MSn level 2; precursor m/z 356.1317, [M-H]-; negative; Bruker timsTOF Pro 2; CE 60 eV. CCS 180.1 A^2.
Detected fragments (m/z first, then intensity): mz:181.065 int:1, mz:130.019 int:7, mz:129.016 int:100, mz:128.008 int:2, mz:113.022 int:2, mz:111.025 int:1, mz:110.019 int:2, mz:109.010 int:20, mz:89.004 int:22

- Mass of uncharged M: 357.1388
- Determine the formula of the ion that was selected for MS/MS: C17H20F2NO5-
- What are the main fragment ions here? 129.016 C6H3F2O-
- Annotation, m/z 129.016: C6H3F2O-
- Which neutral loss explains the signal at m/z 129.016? C11H17NO4
- Suggest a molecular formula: C17H21F2NO5
- Degrees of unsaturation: 7
- List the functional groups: carboxylic acid, amide, benzene ring, morpholine, aryl fluoride
- Which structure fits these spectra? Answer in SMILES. CC(C)C(Oc1ccc(F)cc1F)C(=O)N1CCOC(CC(=O)O)C1
